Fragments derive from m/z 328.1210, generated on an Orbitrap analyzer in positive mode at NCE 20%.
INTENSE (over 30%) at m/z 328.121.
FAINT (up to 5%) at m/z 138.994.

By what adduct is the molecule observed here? [M+H]+. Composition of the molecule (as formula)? C18H18ClN3O. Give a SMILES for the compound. O=C(c1cccc(Cl)c1)N1CCC2CN(c3ccccn3)CC21.
